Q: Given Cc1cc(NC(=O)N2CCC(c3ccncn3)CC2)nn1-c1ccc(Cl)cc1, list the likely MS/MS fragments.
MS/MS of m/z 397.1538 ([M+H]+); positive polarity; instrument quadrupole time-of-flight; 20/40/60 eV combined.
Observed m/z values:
```
- 120.0813:2 (C8H10N+)
- 130.0657:2 (C9H8N+)
- 131.0717:7 (C9H9N+)
- 147.0921:9 (C9H11N2+)
- 156.0680:3 (C10H8N2+)
- 162.1034:2 (C9H12N3+)
- 164.0265:5
- 164.1187:32 (C9H14N3+)
- 165.0223:9
- 167.0378:5
- 191.0373:4 (C10H8ClN2+)
- 194.0122:4
- 234.0436:100 (C11H9ClN3O+)
```
Collision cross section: 204.8
